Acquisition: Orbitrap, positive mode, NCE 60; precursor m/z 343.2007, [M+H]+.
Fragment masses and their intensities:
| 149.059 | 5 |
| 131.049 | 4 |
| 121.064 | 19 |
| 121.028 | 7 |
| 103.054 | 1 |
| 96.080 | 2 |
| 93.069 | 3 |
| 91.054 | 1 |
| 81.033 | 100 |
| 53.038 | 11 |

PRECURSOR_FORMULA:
C20H27N2O3+
Calculated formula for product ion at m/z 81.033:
C5H5O+
What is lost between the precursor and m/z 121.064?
C12H18N2O2
Empirical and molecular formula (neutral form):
C20H26N2O3
Double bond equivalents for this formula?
9
Elucidated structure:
CCOc1ccccc1C(=O)NCC1CCN(Cc2ccco2)CC1
